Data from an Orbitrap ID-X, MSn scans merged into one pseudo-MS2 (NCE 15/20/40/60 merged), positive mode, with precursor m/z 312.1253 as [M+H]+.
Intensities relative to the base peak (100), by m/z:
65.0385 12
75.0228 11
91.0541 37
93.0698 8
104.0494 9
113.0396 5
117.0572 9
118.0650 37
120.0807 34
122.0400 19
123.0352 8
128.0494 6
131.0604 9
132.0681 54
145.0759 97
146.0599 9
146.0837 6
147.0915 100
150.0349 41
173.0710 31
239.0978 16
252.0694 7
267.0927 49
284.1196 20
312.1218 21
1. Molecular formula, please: C16H14FN5O
2. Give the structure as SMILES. Cc1ccccc1-n1nnc(C(=O)Nc2ccc(F)cc2)c1N
